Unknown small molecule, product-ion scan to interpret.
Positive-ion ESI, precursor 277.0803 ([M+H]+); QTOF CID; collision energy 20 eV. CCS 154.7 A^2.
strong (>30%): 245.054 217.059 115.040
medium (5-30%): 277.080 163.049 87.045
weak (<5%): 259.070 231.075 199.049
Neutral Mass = 276.0722
Precursor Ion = C11H12F3N2O3+
Fragments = 245.054 C10H8F3N2O2+, 217.059 C9H8F3N2O+, 115.040 C5H7O3+
Neutral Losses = CH4O (methanol) to 245.054
Formula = C11H11F3N2O3
Rdbe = 6
Groups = ester, amide, methoxy, pyridine, trifluoromethyl
Smiles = COC(=O)CCC(=O)Nc1cc(C(F)(F)F)ccn1
